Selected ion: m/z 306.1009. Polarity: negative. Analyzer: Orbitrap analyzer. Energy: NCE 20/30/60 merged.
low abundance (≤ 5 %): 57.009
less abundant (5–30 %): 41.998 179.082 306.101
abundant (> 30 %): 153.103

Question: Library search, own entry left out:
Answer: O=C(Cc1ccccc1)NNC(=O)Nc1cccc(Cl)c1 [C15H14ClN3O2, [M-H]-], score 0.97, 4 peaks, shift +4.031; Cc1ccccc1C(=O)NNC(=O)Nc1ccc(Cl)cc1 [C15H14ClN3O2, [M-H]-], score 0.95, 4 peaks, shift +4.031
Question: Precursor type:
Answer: [M-H]-
Question: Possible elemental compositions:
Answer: C9H19F2NO8 (+1.0 ppm), C14H18N3O3P (-1.3 ppm), C15H18ClN3O2 (-1.9 ppm), C8H17F4N5OS (-2.7 ppm); 20 CHNOPSFCl formulas within 5 ppm
Question: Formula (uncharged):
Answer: C15H18ClN3O2
Question: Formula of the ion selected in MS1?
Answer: C15H17ClN3O2-
Question: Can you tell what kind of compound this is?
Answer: N-phenylureas
Question: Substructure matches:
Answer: amide; urea; benzene ring; aryl chloride
Question: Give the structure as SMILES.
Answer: O=C(NNC(=O)C1C2CCCCC21)Nc1ccc(Cl)cc1
Question: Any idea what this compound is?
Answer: 2-(bicyclo[4.1.0]hept-7-ylcarbonyl)-N-(4-chlorophenyl)hydrazinecarboxamide
